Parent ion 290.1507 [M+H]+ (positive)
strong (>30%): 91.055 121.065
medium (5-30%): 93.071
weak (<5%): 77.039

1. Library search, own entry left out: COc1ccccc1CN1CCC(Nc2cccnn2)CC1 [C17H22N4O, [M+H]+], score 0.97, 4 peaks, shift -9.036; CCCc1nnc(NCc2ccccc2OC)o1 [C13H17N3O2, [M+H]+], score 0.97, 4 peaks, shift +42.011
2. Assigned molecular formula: C15H19N3O3
3. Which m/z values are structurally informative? 91.055 = benzyl/tropylium
4. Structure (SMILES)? COc1ccccc1CN1CCOCC1c1nc(C)no1
5. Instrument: Bruker timsTOF Pro 2
6. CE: 40 eV
7. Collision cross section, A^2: 163.1
